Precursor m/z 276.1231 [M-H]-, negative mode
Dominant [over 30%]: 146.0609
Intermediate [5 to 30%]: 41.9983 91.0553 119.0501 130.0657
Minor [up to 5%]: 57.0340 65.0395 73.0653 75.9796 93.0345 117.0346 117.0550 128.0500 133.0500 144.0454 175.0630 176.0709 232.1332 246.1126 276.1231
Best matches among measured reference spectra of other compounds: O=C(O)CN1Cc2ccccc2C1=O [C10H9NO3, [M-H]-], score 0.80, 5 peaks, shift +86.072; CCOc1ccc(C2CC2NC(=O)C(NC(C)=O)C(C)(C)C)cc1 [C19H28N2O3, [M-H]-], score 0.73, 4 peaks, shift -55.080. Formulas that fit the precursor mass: C9H20N5O3P (0.0 ppm), C10H20ClN5O2 (-0.6 ppm), C13H21F2NOS (-2.9 ppm), C15H19NO4 (-3.7 ppm); 8 CHNOPSFCl formulas within 5 ppm. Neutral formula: C15H19NO4. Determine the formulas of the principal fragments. 146.0609 C9H8NO-; 119.0501 C8H7O-; 41.9983 CNO-. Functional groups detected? carboxylic acid; carbamate; benzene ring. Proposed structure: CC(C)(C)OC(=O)N1CCc2ccccc2C1C(=O)O. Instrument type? Orbitrap ID-X, MSn scans merged into one pseudo-MS2. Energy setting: merged NCE 15/20/40/60.
